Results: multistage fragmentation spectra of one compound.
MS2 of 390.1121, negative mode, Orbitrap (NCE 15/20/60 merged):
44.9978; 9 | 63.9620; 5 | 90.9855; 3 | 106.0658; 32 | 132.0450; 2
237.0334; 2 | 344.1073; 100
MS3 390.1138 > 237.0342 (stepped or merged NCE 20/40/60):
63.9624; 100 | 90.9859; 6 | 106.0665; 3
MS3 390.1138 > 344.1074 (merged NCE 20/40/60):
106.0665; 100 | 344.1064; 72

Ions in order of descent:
C18H20N3O5S- -(C8H11NO2)-> C10H9N2O3S-
C18H20N3O5S- -(CH2O2)-> C17H18N3O3S-
The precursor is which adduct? [M+HCOO]-
Determine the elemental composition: C17H19N3O3S
Structure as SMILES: Cc1ccc(CC(=O)Nc2cccc(N3CCCS3(=O)=O)c2)cn1
